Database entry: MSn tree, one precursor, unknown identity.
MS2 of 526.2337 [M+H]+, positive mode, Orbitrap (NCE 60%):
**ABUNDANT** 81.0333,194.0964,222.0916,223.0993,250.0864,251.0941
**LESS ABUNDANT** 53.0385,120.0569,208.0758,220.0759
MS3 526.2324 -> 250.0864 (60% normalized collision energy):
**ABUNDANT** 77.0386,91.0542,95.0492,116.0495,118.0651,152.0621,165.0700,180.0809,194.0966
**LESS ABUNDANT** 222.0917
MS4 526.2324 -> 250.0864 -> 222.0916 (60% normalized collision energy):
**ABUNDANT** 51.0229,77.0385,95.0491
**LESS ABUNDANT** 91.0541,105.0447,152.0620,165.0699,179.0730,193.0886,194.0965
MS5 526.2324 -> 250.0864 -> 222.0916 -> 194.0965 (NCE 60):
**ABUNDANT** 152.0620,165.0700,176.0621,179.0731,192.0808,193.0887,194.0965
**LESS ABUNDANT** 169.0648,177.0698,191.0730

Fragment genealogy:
C31H32N3O5+ -(C15H20N2O3)-> C16H12NO2+ -(CO)-> C15H12NO+ -(CO)-> C14H12N+
1. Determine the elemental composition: C31H31N3O5
2. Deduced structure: COc1ccc(C2Nc3ccccc3C(=O)N2Cc2ccco2)cc1COc1c(C)cc(NC(C)=O)cc1C
